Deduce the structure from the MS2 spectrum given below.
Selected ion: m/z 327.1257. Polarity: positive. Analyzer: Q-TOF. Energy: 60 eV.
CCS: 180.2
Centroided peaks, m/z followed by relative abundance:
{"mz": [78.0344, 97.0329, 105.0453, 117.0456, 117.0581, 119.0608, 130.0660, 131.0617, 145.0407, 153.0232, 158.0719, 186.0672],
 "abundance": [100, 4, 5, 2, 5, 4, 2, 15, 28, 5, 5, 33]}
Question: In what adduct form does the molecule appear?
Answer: [M+H]+
Question: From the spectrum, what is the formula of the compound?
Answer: C17H15FN4O2
Question: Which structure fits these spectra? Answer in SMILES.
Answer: c1c(F)ccc(OC)c1NC(=O)c1cnn(-c2ccccn2)c1C
